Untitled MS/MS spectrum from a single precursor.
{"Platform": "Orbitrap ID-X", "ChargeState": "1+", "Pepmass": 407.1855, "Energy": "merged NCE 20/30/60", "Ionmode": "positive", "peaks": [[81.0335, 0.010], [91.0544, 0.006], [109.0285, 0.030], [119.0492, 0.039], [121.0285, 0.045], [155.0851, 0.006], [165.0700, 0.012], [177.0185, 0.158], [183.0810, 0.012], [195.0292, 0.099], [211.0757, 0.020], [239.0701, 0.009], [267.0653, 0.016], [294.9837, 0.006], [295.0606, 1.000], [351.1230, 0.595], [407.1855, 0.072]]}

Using [M+H]+, the arithmetic 407.1855 - 1.0073 gives 406.1782 Da for M.
Considering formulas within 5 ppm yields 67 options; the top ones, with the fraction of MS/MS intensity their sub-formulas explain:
C17H28ClFN4O4 -0.2 ppm, 97%
C16H28FN4O5P +0.2 ppm, 98%
C25H26O5 +0.5 ppm, 99%
C23H28F2O2S +1.0 ppm, 99%
C18H26N6O3S -1.2 ppm, 91%
Tie-break: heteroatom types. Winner C25H26O5 (+0.5 ppm, RDBE 13); runner-up C23H28F2O2S needs more element kinds.
Sub-formulas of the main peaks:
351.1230 C21H19O5+, loss of butene (C4H8)
295.0606 C17H11O5+, loss of C8H16
Candidate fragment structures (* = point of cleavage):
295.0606 *Cc1c(O)c(C*)c2occ(-c3ccc(O)cc3)c(=O)c2c1O
Biosynthetic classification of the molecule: Shikimates and Phenylpropanoids > Isoflavonoids > Isoflavones
Here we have 6,8-diprenylgenistein, C25H26O5, whose SMILES is c12c(O)c(CC=C(C)C)c(O)c(CC=C(C)C)c1occ(-c1ccc(O)cc1)c2=O.
